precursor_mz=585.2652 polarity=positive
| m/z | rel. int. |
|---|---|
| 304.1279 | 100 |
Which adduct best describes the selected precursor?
[2M+Na]+
Neutral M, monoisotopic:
281.1376
Write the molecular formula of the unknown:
C13H19N3O4
Major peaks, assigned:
304.1279 C13H19N3NaO4+
Instrument:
Bruker timsTOF Pro 2
Energy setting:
20 eV
CCS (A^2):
234.8
